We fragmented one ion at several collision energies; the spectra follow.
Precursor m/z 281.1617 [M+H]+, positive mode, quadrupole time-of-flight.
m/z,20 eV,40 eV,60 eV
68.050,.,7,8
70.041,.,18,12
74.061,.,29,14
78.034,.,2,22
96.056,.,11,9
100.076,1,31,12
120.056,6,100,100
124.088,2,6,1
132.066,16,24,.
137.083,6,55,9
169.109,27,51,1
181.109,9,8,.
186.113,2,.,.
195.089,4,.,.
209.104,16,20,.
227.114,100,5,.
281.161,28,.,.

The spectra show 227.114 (C9H15N4O3+) as the strongest signal at low energy, with 120.056 (C6H6N3+) taking its place at high energy.
1. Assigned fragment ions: 227.114 C9H15N4O3+; 209.104 C9H13N4O2+; 169.109 C7H13N4O+; 137.083 C6H9N4+; 132.066 C5H10NO3+; 120.056 C6H6N3+; 100.076 C5H10NO+; 96.056 C4H6N3+
2. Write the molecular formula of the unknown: C13H20N4O3
3. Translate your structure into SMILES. COC1CC(c2ncn[nH]2)N(C(=O)COCC2CC2)C1
